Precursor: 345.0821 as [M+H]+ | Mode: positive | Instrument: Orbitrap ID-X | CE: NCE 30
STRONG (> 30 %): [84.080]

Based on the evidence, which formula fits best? C18H17ClN2OS
Any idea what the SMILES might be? c1(Cl)ccc2c(c1)N(C(=O)CN1CCCC1)c1ccccc1S2
Identity: 1-(2-chloro-10H-phenothiazin-10-yl)-2-(pyrrolidin-1-yl)ethanone
